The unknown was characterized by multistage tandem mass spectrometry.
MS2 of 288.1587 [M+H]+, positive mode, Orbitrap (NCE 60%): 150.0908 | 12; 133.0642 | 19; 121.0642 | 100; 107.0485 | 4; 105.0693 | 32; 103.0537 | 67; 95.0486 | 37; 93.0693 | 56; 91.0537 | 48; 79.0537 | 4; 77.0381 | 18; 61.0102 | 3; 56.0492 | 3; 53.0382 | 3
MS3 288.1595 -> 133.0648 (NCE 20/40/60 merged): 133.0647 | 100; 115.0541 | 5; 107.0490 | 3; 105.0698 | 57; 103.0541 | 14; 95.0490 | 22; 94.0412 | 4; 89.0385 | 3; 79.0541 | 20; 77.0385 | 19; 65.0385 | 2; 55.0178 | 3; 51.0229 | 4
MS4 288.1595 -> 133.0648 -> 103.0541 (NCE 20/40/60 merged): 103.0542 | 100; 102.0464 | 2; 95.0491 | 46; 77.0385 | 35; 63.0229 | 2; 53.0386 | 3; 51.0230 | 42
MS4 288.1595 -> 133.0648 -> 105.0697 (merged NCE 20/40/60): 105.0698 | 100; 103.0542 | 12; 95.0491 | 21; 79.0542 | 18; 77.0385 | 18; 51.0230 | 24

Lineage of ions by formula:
C17H22NO3+ -(C8H13NO2)-> C9H9O+ -(CH2O)-> C8H7+
C17H22NO3+ -(C8H13NO2)-> C9H9O+ -(CO)-> C8H9+
Q: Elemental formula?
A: C17H21NO3
Q: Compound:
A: ritodrine
Q: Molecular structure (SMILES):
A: C(O)(c1ccc(O)cc1)C(C)NCCc1ccc(O)cc1
